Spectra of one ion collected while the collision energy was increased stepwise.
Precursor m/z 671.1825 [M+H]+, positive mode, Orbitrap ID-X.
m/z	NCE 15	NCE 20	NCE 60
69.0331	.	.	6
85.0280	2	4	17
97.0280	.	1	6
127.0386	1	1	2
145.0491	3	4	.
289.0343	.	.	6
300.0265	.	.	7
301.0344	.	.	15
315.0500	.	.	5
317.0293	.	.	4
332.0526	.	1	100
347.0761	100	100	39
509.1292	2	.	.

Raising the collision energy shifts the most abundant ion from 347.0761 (C17H15O8+) to 332.0526 (C16H12O8+).
formula: C29H34O18
class: Phenylpropanoids and polyketides / Flavonoids
smiles: COc1cc(-c2oc3c(OC)c(O)cc(O)c3c(=O)c2OC2OC(CO)C(O)C(O)C2OC2OC(CO)C(O)C(O)C2O)ccc1O
name: Limocitrin 3-O-sophoroside
